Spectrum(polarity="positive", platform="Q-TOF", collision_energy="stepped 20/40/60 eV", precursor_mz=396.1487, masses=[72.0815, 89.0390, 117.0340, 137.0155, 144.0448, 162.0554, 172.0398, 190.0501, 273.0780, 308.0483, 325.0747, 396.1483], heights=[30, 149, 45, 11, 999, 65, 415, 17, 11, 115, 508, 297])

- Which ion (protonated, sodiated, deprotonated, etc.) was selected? [M+H]+
- Give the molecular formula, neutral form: C22H22ClN3O2
- Annotated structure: O=C(NCC(c1ccccc1Cl)N1CCCC1)c1cc2ccccc2c(=O)[nH]1
